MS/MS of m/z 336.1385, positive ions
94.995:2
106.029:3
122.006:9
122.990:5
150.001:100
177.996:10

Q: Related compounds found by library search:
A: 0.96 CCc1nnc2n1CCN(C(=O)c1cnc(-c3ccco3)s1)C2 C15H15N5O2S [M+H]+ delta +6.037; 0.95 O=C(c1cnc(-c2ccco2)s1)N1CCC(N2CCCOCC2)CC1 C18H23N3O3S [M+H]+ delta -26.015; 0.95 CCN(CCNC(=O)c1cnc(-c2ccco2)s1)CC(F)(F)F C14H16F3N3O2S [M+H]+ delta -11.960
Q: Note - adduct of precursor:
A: [M+H]+
Q: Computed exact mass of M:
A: 335.1304
Q: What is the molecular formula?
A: C16H21N3O3S
Q: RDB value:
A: 8
Q: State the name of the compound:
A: 1-{4-[2-(furan-2-yl)-1,3-thiazole-5-carbonyl]piperazin-1-yl}-2-methylpropan-2-ol
Q: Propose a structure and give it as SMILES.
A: s1c(C(=O)N2CCN(CC(C)(C)O)CC2)cnc1-c1ccco1
Q: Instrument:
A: Bruker timsTOF Pro 2
Q: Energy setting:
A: 60 eV
Q: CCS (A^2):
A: 183.7
